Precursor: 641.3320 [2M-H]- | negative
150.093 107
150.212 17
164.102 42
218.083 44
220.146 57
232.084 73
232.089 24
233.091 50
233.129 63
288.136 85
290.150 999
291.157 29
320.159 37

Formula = C16H23N3O4
Fragments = 290.150 C15H20N3O3-; 288.136 C15H18N3O3-; 233.129 C13H17N2O2-; 220.146 C12H18N3O-; 218.083 C12H12NO3-; 150.093 C9H12NO-
Groups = amide, lactam, alcohol, pyridine, piperazine
Smiles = CC(C)Cc1cc(C(=O)N2CCN(C)C(=O)C2CO)cc(O)n1
Name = 4-[2-hydroxy-6-(2-methylpropyl)pyridine-4-carbonyl]-3-(hydroxymethyl)-1-methylpiperazin-2-one
Instrument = Bruker timsTOF Pro 2
Collision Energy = 60 eV
Ccs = 267.6
